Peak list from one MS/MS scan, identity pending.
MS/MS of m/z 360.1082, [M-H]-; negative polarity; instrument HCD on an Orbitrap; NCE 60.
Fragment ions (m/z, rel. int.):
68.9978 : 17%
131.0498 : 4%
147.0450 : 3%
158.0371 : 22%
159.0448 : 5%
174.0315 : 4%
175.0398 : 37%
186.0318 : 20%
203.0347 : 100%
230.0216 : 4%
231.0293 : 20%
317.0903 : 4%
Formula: C18H19NO7
Smiles: COc1cc2c(C)c(CC(=O)N3CCOCC3)c(=O)oc2c(C=O)c1O
